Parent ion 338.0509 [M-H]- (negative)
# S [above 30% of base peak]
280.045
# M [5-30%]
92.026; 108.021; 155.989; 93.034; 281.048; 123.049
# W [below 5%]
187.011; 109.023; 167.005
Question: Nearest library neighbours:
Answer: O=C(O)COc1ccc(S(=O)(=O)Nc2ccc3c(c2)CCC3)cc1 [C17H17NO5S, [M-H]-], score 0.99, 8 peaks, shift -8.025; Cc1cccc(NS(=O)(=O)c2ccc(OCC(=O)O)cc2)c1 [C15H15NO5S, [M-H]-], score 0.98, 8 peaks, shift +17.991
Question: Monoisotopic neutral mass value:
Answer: 339.0577
Question: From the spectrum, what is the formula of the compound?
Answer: C15H14FNO5S
Question: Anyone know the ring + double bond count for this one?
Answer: 9
Question: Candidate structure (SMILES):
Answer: c1(S(=O)(=O)Nc2cc(C)ccc2F)ccc(OCC(=O)O)cc1
Question: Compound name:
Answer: 2-{4-[(2-fluoro-5-methylphenyl)sulfamoyl]phenoxy}acetic acid
Question: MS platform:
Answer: Bruker timsTOF Pro 2
Question: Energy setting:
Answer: 20/40/60 eV combined
Question: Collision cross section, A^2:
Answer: 177.7
